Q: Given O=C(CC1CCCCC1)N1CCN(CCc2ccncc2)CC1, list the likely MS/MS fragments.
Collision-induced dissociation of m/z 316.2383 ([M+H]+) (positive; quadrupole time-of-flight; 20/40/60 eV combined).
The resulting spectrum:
high (above 30% of base peak): 99.0921 / 223.1808 | mid (5-30%): 97.1017 | low (below 5%): 70.0658
Ion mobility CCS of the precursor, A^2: 180.3
